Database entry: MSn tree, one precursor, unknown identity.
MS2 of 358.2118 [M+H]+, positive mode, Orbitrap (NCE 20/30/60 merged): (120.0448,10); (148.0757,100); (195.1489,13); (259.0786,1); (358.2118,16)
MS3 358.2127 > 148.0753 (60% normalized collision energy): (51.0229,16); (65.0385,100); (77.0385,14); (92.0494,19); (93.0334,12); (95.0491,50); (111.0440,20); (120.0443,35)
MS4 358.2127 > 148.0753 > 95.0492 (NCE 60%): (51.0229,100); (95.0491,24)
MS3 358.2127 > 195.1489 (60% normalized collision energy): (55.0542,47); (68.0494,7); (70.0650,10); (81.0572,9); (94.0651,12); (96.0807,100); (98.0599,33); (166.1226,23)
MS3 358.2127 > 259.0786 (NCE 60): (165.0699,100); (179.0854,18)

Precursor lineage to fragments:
C20H28N3O3+ -(C11H18N2O2)-> C9H10NO+ -(C3H3N)-> C6H7O+
C20H28N3O3+ -(C9H9NO2)-> C11H19N2O+
Question: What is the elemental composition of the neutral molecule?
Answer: C20H27N3O3
Question: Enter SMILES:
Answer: C(C(=O)N1CCC(C(=O)N2CCCC2)CC1)N1CCOc2ccccc21
